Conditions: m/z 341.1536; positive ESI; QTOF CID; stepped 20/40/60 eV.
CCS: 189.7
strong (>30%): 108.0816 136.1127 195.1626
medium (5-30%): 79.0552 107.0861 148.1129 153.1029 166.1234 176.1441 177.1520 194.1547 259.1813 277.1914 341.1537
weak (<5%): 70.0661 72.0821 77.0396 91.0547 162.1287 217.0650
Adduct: [M+H]+
Neutral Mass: 340.1457
Precursor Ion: C16H25N2O4S+
Formula: C16H24N2O4S
Rdbe: 6
Groups: sulfonamide; morpholine
Smiles: o1ccc(CS(=O)(=O)N2CC(C)(C)OC3(CC4CCC3C4)C2)n1
